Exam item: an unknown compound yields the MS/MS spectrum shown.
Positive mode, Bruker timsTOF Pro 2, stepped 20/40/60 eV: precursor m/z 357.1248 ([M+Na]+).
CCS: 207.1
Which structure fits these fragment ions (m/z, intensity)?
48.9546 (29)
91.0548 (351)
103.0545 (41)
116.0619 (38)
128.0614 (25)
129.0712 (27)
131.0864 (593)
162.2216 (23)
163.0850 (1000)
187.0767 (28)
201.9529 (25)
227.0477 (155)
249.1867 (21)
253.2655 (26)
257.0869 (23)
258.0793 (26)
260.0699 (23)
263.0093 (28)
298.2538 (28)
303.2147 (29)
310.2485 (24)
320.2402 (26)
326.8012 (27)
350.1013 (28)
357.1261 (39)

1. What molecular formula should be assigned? C17H22N2O3S
2. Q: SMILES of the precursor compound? CCCCc1nc(CS(=O)(=O)C2CCCc3ccccc32)no1
